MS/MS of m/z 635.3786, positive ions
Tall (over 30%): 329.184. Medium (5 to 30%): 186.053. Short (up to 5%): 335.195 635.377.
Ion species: [2M+Na]+
MolecularFormula: C17H26N2O3
Elemental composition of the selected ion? C34H52N4NaO6+
For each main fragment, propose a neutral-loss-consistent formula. 329.184 C17H26N2NaO3+; 186.053 C9H9NNaO2+
SMILES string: c1(CC)nc(O)c(C(=O)N2CCC(CO)(CCC)C2)cc1C
MS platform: Bruker timsTOF Pro 2
Collision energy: stepped 20/40/60 eV
Collision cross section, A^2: 263.5
